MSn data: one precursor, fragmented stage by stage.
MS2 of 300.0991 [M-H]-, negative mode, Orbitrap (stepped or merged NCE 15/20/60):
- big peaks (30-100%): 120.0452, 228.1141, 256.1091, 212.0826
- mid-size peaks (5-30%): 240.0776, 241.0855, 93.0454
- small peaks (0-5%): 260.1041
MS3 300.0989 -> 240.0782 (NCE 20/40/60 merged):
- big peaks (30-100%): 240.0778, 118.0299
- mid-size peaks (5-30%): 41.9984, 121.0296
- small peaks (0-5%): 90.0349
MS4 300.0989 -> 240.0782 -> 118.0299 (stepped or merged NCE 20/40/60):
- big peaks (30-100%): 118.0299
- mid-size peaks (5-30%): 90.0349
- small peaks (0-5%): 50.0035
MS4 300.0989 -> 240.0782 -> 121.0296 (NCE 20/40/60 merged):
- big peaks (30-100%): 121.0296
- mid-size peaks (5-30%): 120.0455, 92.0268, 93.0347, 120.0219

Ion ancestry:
C15H14N3O4- -(C2H4O2)-> C13H10N3O2- -(C6H6N2O)-> C7H4NO-
C15H14N3O4- -(C2H4O2)-> C13H10N3O2- -(C6H5N3)-> C7H5O2-
Empirical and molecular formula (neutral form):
C15H15N3O4
Annotated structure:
COc1ccc(C(NC(=O)c2cc(C)ncn2)C(=O)O)cc1
